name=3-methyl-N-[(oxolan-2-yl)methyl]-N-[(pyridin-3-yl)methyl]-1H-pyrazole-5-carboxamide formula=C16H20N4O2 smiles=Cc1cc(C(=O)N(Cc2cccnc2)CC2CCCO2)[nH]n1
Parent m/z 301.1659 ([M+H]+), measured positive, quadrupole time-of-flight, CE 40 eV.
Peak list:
strong (>30%): 92.051 [C6H6N+] 109.041 [C5H5N2O+]
medium (5-30%): 94.066 [C6H8N+] 193.134 [C11H17N2O+] 200.083 [C11H10N3O+]
weak (<5%): 109.077 [C6H9N2+] 121.077 [C7H9N2+] 174.104 [C10H12N3+]
Collision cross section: 174.7
